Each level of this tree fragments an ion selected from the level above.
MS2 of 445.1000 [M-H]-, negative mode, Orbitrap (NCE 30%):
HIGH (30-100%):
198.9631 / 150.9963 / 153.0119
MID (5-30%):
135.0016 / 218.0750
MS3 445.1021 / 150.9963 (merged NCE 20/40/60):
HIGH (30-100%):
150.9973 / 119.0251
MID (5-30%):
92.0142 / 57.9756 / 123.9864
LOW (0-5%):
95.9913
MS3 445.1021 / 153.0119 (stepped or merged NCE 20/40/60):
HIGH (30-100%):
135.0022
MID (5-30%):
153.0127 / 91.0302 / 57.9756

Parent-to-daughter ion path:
C20H21N4O4S2-, minus C14H18N2O3S gives C6H3N2OS-
C20H21N4O4S2-, minus C14H16N2O3S gives C6H5N2OS-
1. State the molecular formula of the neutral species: C20H22N4O4S2
2. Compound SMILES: COc1cccc(CNC(=O)C2CCCN(S(=O)(=O)c3cccc4nsnc34)C2)c1
